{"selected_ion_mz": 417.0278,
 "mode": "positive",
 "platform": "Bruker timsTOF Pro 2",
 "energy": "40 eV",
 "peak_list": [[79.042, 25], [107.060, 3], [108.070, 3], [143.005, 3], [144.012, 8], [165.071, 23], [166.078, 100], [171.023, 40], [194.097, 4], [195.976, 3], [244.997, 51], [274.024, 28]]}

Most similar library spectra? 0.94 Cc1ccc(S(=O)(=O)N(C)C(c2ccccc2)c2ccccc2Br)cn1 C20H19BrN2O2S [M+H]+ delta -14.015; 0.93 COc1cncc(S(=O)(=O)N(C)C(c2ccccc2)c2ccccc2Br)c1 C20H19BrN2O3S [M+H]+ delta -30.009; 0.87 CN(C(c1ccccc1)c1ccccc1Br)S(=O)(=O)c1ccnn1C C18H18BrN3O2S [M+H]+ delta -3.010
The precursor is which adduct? [M+H]+
Give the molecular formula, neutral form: C19H17BrN2O2S
Precursor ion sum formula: C19H18BrN2O2S+
Which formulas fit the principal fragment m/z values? 274.024 C14H13BrN+; 244.997 C13H10Br+; 194.097 C14H12N+; 166.078 C13H10+; 165.071 C13H9+; 144.012 C5H6NO2S+; 143.005 C5H5NO2S+; 79.042 C5H5N+
Chemical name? N-[(2-bromophenyl)(phenyl)methyl]-N-methylpyridine-3-sulfonamide
Putative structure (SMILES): CN(C(c1ccccc1)c1ccccc1Br)S(=O)(=O)c1cccnc1
